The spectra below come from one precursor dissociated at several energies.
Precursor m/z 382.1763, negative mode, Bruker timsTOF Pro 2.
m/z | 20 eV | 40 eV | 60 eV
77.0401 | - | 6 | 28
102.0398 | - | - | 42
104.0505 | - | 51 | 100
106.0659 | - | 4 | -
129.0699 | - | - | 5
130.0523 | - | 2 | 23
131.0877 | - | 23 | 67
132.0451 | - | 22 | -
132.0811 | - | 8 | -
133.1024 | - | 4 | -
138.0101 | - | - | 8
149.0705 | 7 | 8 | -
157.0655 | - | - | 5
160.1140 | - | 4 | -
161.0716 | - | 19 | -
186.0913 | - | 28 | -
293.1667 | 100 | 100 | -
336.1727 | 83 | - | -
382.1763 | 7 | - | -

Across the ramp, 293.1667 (C19H21N2O-) is the base peak at the low end and 104.0505 (C7H6N-) at the high end.
Ion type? [M+HCOO]-. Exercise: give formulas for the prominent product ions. 336.1727 C20H22N3O2-; 293.1667 C19H21N2O-; 161.0716 C9H9N2O-; 132.0451 C8H6NO-; 131.0877 C10H11-; 104.0505 C7H6N-; 77.0401 C6H5-. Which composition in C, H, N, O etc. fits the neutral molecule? C20H23N3O2. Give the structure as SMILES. Cc1ccccc1C1(CNC(=O)NC(C(N)=O)c2ccccc2)CC1.
